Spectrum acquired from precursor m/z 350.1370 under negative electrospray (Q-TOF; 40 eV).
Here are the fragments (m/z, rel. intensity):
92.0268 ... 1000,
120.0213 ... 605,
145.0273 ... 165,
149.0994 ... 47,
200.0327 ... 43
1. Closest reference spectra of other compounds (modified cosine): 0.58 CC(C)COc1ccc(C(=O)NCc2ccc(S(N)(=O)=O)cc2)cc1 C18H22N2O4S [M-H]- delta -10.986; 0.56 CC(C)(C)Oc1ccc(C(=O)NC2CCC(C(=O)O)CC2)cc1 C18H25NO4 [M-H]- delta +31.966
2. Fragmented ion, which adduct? [M-H]-
3. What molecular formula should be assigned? C19H20F3NO2
4. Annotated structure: O(Cc1ccc(C(=O)NCc2cccc(C(F)(F)F)c2)cc1)C(C)C
